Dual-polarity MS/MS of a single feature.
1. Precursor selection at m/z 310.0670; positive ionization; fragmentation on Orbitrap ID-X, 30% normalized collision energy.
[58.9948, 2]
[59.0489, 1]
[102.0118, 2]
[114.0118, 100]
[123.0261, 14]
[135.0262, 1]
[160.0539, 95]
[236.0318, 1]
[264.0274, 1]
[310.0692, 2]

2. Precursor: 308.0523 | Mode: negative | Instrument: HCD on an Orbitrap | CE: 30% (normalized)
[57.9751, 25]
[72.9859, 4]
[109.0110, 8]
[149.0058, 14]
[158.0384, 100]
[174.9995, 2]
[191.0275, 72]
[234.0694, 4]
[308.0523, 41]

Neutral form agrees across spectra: 309.0597 from 310.0670 as [M+H]+; 309.0596 from 308.0523 as [M-H]-.
Question: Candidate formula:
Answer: C13H15N3O2S2
Question: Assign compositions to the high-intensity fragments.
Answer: from the [M+H]+ precursor, 160.0539 C5H10N3OS+; 123.0261 C7H7S+; 114.0118 C3H4N3S+
Question: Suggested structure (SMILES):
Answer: CCOCc1nnc(NC(=O)CSc2ccccc2)s1
